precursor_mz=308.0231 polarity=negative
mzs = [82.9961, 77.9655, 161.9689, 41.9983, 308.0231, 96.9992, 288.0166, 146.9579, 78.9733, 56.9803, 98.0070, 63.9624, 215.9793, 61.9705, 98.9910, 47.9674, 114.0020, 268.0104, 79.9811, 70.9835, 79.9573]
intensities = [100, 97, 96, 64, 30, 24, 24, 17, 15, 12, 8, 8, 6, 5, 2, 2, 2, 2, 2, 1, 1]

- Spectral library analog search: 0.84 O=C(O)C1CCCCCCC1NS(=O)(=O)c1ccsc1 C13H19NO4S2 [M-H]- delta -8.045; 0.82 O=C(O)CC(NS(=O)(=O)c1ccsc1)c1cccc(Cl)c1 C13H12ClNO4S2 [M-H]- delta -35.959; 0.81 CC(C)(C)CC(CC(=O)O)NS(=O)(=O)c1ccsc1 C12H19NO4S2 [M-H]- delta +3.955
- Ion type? [M-H]-
- Formula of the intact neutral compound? C11H13F2NO3S2
- Peak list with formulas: 288.0166 C11H11FNO3S2-, 161.9689 C4H4NO2S2-, 146.9579 C4H3O2S2-, 82.9961 C4H3S-, 78.9733 HNO2S-, 77.9655 NO2S-, 63.9624 O2S-, 41.9983 CNO-
- In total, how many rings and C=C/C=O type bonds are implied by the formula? 5
- Can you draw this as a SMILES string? O=C(NS(=O)(=O)c1ccsc1)C1CCCC(F)(F)C1
- Instrument: Orbitrap ID-X, MSn scans merged into one pseudo-MS2
- CE: stepped or merged NCE 20/40/45/60
